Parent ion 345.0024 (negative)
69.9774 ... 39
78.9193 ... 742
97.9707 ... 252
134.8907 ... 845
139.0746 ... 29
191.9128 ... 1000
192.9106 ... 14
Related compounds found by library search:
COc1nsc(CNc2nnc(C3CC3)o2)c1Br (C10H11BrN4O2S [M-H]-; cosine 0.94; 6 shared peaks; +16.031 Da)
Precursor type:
[M-H]-
Monoisotopic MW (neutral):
346.0099
Molecular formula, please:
C11H15BrN4O2S
Precursor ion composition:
C11H14BrN4O2S-
Identify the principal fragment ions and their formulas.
191.9128 C4H3BrNOS-; 78.9193 Br-
Can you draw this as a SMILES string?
c1(CNc2nnc(CCCC)o2)snc(OC)c1Br
Which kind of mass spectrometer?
Bruker timsTOF Pro 2
Collision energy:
40 eV
Collision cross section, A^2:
177.5
